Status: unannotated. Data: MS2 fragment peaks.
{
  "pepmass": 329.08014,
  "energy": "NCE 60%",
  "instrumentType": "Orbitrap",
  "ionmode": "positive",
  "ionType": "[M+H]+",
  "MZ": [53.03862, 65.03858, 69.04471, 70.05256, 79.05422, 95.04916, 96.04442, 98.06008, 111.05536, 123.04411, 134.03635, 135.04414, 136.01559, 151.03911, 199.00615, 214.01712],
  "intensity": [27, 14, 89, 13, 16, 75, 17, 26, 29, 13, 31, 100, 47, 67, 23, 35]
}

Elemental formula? C13H16N2O6S
Molecular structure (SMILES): S(=O)(=O)(NC1CC(=O)N(C)C1)c1ccc(OC)c(C(=O)O)c1
